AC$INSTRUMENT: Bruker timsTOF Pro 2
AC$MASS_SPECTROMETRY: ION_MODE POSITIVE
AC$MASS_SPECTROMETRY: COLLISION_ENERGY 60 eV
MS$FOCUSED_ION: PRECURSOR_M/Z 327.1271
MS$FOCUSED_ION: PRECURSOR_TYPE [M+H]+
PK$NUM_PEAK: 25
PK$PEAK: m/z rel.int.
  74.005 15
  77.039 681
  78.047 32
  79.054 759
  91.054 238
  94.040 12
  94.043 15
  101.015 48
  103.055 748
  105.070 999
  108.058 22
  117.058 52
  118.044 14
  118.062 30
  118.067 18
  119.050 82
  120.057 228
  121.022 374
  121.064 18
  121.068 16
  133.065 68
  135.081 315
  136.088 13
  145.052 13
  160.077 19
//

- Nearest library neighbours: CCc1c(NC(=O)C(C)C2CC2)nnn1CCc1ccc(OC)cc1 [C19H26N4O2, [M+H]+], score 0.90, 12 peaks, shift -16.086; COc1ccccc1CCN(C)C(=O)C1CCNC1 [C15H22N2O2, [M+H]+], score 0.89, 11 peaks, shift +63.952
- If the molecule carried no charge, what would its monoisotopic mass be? 326.1190
- Anyone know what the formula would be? C14H16F2N4O3
- Which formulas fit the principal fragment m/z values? 135.081 C9H11O+; 133.065 C9H9O+; 121.022 C3H3F2N2O+; 103.055 C8H7+; 101.015 C3H2FN2O+; 91.054 C7H7+; 79.054 C6H7+; 77.039 C6H5+
- Which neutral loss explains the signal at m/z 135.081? C5H6F2N4O2
- Annotation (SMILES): COc1cccc(CCNC(=O)NCc2nc(C(F)F)no2)c1
